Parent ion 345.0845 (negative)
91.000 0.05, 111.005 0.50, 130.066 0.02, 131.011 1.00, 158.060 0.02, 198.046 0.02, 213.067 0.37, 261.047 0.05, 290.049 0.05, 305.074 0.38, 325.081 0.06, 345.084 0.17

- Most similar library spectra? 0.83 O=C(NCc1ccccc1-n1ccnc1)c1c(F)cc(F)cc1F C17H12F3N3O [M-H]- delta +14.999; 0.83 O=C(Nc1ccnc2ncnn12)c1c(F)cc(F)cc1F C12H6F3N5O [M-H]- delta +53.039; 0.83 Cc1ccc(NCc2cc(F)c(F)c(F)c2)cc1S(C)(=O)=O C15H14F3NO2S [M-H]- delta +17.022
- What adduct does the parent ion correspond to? [M-H]-
- Give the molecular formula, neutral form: C18H13F3N2O2
- Substructures: amide; benzene ring; pyridine; aryl fluoride
- Top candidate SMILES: Cn1c(=O)c(CNC(=O)c2ccc(F)c(F)c2F)cc2ccccc21
- MS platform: Bruker timsTOF Pro 2
- Energy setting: stepped 20/40/60 eV
- CCS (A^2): 180.6
